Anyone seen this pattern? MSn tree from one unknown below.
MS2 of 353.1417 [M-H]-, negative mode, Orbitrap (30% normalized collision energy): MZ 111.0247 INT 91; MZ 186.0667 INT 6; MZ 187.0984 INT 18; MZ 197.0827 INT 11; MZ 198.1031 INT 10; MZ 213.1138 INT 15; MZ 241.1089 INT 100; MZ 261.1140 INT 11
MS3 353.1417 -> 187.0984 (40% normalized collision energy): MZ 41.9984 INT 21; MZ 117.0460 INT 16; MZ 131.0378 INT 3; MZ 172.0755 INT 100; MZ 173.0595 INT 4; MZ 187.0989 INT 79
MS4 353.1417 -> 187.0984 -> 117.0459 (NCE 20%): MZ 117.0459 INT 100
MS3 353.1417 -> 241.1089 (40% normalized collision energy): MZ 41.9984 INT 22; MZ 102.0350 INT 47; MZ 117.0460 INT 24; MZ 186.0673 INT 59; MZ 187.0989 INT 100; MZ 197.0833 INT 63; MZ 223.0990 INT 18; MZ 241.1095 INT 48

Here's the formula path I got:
C19H18FN4O2- -(C9H7FO2)-> C10H11N4-
C19H18FN4O2- -(C6H5FO)-> C13H13N4O-
- Identify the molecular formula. C19H19FN4O2
- Predicted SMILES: CCc1nc(-c2ccccc2NC(=O)C(C)Oc2ccccc2F)n[nH]1
- Give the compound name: N-[2-(3-ethyl-1H-1,2,4-triazol-5-yl)phenyl]-2-(2-fluorophenoxy)propanamide
